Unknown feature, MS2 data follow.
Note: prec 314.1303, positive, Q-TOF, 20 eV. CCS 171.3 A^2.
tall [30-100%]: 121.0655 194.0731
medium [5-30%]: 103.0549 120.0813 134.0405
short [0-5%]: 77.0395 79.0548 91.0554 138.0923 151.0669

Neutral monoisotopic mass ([M+H]+): 314.1303 - 1.0073 = 313.1230 Da
Accurate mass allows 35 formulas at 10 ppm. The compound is C17H16FN3O2 (+1.2 ppm, 11 rings plus double bonds).
Product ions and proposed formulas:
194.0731 C9H9FN3O+, loss of C8H8O
134.0405 C8H5FN+, loss of C9H12N2O2
120.0813 C8H10N+, loss of C9H7FN2O2
79.0548 C6H7+, loss of C11H10FN3O2
Compound: 3-[(5-cyano-2-fluorophenyl)methyl]-1-(2-hydroxy-1-phenylethyl)urea. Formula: C17H16FN3O2. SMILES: N#Cc1ccc(F)c(CNC(=O)NC(CO)c2ccccc2)c1.
